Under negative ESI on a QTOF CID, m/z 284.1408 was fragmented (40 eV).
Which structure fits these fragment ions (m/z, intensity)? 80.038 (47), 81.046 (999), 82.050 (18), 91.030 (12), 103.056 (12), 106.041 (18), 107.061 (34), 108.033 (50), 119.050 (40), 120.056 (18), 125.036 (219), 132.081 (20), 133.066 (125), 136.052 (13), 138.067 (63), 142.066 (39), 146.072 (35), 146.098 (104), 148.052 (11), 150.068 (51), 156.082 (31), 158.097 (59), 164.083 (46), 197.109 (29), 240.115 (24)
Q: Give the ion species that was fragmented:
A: [M-H]-
Q: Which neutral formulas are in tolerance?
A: C16H19N3O2 (+1.2 ppm), C13H20FN3O3 (-2.8 ppm), C15H24ClNO2 (-5.2 ppm), C10H21F2N3O4 (-6.8 ppm); 22 CHNOPSFCl formulas within 10 ppm
Q: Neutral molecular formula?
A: C16H19N3O2
Q: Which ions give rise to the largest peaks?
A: 158.097 C11H12N-, 150.068 C7H8N3O-, 146.098 C10H12N-, 138.067 C6H8N3O-, 133.066 C9H9O-, 108.033 C5H4N2O-, 81.046 C4H5N2-, 80.038 C4H4N2-
Q: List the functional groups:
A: amide; benzene ring; morpholine; imidazole
Q: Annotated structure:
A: Cc1[nH]cnc1C(=O)N1CCOC(C)(c2ccccc2)C1
